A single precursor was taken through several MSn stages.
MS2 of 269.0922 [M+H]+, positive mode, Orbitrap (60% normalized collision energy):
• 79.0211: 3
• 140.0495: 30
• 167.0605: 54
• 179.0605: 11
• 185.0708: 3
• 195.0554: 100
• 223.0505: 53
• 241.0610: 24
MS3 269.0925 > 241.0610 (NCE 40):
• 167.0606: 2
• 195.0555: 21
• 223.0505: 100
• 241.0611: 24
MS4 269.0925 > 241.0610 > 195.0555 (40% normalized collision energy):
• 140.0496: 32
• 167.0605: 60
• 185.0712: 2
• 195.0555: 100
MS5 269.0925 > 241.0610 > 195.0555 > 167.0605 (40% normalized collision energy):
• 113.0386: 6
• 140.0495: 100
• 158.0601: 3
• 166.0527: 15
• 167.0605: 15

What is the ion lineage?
C15H13N2O3+ -(C2H4)-> C13H9N2O3+ -(CH2O2)-> C12H7N2O+ -(CO)-> C11H7N2+
Q: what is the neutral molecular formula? C15H12N2O3
2D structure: CCOC(=O)c1c[nH]c2c(ccc3cccnc32)c1=O
